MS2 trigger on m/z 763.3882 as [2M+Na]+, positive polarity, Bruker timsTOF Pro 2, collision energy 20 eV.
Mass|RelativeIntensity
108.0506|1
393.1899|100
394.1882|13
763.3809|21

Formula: C20H26N4O3
Precursor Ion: C40H52N8NaO6+
